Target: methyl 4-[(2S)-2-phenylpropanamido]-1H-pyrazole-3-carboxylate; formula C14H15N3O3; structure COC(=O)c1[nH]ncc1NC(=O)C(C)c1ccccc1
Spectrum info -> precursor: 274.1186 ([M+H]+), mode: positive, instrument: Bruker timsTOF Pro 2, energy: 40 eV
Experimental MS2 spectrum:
mz: 142.0625, int: 2.9 [C5H8N3O2+]; mz: 136.0130, int: 2.5 [C5H2N3O2+]; mz: 110.0354, int: 38.6 [C4H4N3O+]; mz: 105.0704, int: 100.0 [C8H9+]; mz: 103.0537, int: 7.7 [C8H7+]; mz: 79.0548, int: 5.0 [C6H7+]; mz: 77.0395, int: 6.7 [C6H5+]
